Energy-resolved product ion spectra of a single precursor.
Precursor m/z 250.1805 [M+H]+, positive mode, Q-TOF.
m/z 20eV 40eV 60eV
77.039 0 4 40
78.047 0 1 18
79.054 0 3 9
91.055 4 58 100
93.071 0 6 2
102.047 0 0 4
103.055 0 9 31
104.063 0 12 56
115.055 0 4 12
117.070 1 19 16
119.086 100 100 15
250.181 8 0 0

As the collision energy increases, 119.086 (C9H11+) gives way to 91.055 (C7H7+) as the dominant ion.
Peak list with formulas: 119.086 C9H11+; 117.070 C9H9+; 115.055 C9H7+; 104.063 C8H8+; 103.055 C8H7+; 91.055 C7H7+; 78.047 C6H6+; 77.039 C6H5+
Predicted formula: C15H23NO2
Which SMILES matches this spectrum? CCc1ccc(CNCC2(O)CCOC2C)cc1
